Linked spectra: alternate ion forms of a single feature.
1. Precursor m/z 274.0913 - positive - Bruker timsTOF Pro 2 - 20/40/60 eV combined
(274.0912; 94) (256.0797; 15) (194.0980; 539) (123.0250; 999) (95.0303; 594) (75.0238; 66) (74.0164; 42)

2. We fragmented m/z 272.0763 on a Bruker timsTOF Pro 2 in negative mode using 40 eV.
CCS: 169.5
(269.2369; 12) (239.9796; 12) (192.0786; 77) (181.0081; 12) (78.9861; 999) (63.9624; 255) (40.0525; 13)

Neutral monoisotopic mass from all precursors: 273.0840 from 274.0913 as [M+H]+, 273.0836 from 272.0763 as [M-H]-.
Question: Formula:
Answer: C12H16FNO3S
Question: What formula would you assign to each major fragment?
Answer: from the [M+H]+ precursor, 194.0980 C11H13FNO+; 123.0250 C7H4FO+; 95.0303 C6H4F+
Question: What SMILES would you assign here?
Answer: CC(C)(CNC(=O)c1cccc(F)c1)S(C)(=O)=O
